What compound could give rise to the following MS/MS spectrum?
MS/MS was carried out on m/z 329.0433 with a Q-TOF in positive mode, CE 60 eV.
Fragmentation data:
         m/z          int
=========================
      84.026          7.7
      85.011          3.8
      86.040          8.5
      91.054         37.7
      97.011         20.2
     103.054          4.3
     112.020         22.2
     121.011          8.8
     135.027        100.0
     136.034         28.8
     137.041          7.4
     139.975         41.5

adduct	[M+H]+
precursor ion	C13H14FN2O3S2+
formula	C13H13FN2O3S2
rdbe	8
smiles	c1c(F)c[nH]c1C(=O)NC1CC(C)S(=O)(=O)c2sccc21
name	4-fluoro-N-[(2S,4S)-2-methyl-1,1-dioxo-2H,3H,4H-1lambda6-thieno[2,3-b]thiopyran-4-yl]-1H-pyrrole-2-carboxamide
